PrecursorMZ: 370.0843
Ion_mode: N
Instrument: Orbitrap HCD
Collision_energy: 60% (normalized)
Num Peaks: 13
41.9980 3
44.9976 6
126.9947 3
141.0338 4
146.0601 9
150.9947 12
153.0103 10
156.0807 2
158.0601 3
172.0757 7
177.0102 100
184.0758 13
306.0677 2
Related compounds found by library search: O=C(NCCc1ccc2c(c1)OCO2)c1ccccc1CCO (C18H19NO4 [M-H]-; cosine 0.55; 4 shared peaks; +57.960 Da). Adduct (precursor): [M+HCOO]-. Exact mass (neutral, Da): 325.0870. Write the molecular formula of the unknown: C19H16ClNO2. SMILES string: Cc1cccc(C)c1NC(=O)C1=Cc2cc(Cl)ccc2OC=C1.
